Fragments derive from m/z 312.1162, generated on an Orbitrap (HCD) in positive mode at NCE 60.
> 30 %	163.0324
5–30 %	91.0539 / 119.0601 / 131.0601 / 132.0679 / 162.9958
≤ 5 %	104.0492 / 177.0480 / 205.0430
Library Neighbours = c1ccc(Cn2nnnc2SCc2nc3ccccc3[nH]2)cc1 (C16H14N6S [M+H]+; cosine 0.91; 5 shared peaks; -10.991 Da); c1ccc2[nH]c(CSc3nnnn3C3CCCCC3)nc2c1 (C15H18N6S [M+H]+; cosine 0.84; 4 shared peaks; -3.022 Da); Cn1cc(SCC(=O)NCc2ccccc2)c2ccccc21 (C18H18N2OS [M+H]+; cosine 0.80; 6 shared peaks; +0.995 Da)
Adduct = [M+H]+
Formula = C17H17N3OS
Fragments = 163.0324 C8H7N2S+, 132.0679 C8H8N2+, 131.0601 C8H7N2+, 119.0601 C7H7N2+, 91.0539 C7H7+
Groups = amide; thioether; benzene ring; imidazole
Smiles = O=C(CSCc1nc2ccccc2[nH]1)NCc1ccccc1
